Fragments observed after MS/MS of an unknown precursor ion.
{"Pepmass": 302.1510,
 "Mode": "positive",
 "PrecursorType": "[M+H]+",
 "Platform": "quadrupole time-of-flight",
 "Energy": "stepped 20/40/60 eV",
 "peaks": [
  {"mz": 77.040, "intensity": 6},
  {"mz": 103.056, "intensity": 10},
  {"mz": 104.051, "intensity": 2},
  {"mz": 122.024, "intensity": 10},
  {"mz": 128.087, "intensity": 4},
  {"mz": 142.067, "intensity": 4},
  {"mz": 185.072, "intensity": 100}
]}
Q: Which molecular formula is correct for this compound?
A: C16H19N3O3
Q: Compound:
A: 2-[1-(4-methyl-1-phenyl-1H-pyrazol-3-yl)-N-propylformamido]acetic acid
Q: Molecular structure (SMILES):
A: CCCN(CC(=O)O)C(=O)c1nn(-c2ccccc2)cc1C
